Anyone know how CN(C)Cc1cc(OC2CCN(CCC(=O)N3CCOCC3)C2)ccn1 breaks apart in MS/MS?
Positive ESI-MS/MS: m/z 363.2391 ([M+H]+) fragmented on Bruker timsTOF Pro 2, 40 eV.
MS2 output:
#	Ion m/z	rel_int	Ion
1	70.0288	3	C3H4NO+
2	82.0653	81	C5H8N+
3	84.0808	4	C5H10N+
4	114.0555	22	C5H8NO2+
5	142.0870	100	C7H12NO2+
6	153.1029	9	C8H13N2O+
7	211.1447	20	C11H19N2O2+
